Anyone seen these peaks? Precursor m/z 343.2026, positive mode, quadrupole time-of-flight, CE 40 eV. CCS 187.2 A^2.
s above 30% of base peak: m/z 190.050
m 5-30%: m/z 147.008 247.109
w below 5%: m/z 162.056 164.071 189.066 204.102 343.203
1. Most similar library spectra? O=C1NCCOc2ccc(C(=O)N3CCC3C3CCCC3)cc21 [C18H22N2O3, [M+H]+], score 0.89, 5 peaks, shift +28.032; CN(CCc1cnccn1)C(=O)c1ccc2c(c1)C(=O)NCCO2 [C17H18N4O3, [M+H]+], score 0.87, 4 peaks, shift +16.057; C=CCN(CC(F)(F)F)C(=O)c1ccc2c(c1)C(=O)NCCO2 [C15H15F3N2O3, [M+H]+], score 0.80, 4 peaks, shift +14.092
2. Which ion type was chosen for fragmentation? [M+H]+
3. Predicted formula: C20H26N2O3
4. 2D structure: C1CCCCC1CN(CC=C)C(=O)c1ccc2c(c1)C(=O)NCCO2
